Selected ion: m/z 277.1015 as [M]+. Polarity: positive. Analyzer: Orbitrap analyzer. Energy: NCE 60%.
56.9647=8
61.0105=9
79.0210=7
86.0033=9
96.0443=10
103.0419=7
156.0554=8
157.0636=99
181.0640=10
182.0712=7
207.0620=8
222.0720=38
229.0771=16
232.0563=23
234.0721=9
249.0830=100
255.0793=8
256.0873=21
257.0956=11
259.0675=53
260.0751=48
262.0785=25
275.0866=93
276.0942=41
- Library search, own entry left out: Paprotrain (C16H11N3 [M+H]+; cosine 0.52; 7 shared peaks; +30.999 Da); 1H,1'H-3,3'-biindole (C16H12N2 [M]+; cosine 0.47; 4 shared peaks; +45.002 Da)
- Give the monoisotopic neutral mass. 277.1015
- Which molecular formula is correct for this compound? C17H12FN3
- Which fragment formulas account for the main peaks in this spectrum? 276.0942 C17H11FN3+, 260.0751 C17H9FN2+, 259.0675 C17H8FN2+, 249.0830 C16H10FN2+, 157.0636 C9H7N3+
- What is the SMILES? N#Cc1c(N)[nH]c2cc(C=Cc3cccc(F)c3)ccc12
